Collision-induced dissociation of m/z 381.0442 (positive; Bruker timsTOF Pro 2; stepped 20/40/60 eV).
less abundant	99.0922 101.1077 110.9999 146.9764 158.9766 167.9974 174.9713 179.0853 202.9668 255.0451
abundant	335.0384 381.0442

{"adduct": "[M+H]+", "formula": "C14H18Cl2N2O4S", "smiles": "CS(=O)(=O)N1CCCN(C(C(=O)O)c2cccc(Cl)c2Cl)CC1", "name": "2-(2,3-dichlorophenyl)-2-(4-methanesulfonyl-1,4-diazepan-1-yl)acetic acid"}
